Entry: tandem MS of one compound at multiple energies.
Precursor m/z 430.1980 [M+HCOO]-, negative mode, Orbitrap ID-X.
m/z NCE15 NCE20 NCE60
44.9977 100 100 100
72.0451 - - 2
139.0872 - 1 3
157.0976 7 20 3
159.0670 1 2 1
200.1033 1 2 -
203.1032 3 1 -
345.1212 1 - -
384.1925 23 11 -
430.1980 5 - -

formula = C21H27N3O4
smiles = CNC(=O)CC1CN(C(=O)NCCc2ccc(OC)c3ccccc23)CC1O
